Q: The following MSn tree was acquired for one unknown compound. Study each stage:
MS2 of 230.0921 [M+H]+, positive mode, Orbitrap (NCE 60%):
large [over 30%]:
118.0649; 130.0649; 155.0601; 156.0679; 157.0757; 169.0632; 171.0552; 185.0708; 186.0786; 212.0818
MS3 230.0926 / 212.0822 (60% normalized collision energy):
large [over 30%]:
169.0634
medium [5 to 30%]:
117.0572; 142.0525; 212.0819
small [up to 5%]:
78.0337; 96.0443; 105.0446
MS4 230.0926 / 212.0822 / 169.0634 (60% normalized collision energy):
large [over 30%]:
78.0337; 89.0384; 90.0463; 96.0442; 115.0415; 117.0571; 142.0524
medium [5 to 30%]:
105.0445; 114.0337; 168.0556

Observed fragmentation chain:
C12H12N3O2+, minus H2O gives C12H10N3O+, minus C2H3O gives C10H7N3+
Composition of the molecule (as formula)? C12H11N3O2
Structure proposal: COc1cc(C=NO)nc(-c2ccccn2)c1
Common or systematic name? (E)-4-Methoxy(2,2'-bipyridine)-6-carboxaldehyde oxime
